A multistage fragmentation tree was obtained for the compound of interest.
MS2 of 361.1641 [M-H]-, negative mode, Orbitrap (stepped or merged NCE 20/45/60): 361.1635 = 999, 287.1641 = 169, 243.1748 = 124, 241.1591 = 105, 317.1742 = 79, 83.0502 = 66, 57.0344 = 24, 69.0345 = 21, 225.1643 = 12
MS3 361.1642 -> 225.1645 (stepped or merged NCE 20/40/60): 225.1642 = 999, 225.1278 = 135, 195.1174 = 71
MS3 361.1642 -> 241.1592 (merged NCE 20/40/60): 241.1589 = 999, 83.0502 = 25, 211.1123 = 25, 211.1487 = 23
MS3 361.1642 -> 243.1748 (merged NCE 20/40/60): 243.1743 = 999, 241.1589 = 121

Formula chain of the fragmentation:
C20H25O6- -(C3H4O6)-> C17H21-
C20H25O6- -(C3H4O5)-> C17H21O-
C20H25O6- -(C3H2O5)-> C17H23O-
Anyone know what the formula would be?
C20H26O6
How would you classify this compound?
Terpene lactones
Structure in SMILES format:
CC1CCC23COC(=O)C2=CC(O)CC3C1(C)CCC1=CC(=O)OC1O
